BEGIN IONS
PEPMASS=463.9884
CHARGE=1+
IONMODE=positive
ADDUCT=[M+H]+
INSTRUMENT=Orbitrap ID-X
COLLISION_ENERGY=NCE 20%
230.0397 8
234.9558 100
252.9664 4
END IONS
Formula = C15H9ClF6NO5P
Smiles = O=C(Nc1cc(C(F)(F)F)cc(C(F)(F)F)c1)c1cc(Cl)ccc1OP(=O)(O)O
